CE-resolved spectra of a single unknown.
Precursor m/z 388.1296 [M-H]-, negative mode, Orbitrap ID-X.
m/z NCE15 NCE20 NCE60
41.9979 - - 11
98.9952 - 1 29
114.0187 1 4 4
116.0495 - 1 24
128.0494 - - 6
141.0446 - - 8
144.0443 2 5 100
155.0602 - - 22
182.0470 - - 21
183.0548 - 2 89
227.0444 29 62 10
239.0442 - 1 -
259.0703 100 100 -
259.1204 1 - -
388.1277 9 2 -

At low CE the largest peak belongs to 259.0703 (C13H11N2O4-); by high CE, 144.0443 (C9H6NO-) is largest.
Major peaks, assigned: 259.0703 C13H11N2O4-, 227.0444 C12H7N2O3-, 183.0548 C11H7N2O-, 155.0602 C10H7N2-, 144.0443 C9H6NO-, 116.0495 C8H6N-, 41.9979 CNO-
Give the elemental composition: C22H19N3O4
Inferred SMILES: C(=O)(OC)C(Cc1c[nH]c2ccccc12)NC(=O)c1cc(=O)[nH]c2ccccc12
